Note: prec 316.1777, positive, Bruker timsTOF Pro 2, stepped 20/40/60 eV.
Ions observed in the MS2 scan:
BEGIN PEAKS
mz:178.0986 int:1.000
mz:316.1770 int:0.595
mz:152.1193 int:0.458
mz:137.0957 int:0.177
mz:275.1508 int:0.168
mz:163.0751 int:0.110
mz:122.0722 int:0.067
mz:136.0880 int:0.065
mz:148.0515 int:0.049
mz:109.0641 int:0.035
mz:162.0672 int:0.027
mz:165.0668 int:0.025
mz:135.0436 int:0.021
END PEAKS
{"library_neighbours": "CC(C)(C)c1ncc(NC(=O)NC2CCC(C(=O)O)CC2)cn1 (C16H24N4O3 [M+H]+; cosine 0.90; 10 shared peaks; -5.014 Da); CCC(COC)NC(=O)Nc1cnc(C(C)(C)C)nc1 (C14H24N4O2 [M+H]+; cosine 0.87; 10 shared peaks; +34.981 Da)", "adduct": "[M+H]+", "neutral_mass": "315.1695", "candidate_formulas": "C16H21N5O2 (+2.9 ppm), C15H26ClN3O2 (-3.0 ppm), C12H26FNO7 (+3.5 ppm), C10H23F2N5O4 (-4.4 ppm), C11H21F4N5O (+7.0 ppm); 24 CHNOPSFCl formulas within 10 ppm", "formula": "C16H21N5O2", "fragments": "178.0986 C9H12N3O+, 152.1193 C8H14N3+, 148.0515 C7H6N3O+, 136.0880 C7H10N3+, 122.0722 C6H8N3+", "groups": "urea", "smiles": "Cc1noc(C2CC2)c1NC(=O)Nc1ccc(C(C)(C)C)nn1", "name": "1-(6-tert-butylpyridazin-3-yl)-3-(5-cyclopropyl-3-methyl-1,2-oxazol-4-yl)urea"}
